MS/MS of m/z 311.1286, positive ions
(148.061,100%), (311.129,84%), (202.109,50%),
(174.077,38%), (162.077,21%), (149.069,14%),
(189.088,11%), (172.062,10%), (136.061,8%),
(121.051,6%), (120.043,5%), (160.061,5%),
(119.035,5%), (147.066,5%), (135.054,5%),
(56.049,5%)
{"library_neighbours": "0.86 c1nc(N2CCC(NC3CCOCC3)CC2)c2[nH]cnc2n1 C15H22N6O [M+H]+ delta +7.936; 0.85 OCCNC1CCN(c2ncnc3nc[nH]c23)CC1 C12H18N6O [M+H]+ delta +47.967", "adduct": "[M+H]+", "candidate_formulas": "C12H18N6O2S (+0.4 ppm), C9H19FN6O3S (-3.3 ppm), C17H23FS2 (-3.9 ppm); 21 CHNOPSFCl formulas within 5 ppm", "formula": "C12H18N6O2S", "fragments": "202.109 C10H12N5+, 189.088 C8H9N6+, 174.077 C8H8N5+, 172.062 C8H6N5+, 162.077 C7H8N5+, 149.069 C6H7N5+, 148.061 C6H6N5+, 136.061 C5H6N5+", "groups": "sulfonamide, piperidine, imidazole, pyrimidine", "smiles": "CCS(=O)(=O)NC1CCN(c2ncnc3nc[nH]c23)CC1", "instrument": "Orbitrap ID-X", "collision_energy": "stepped or merged NCE 20/45/60"}
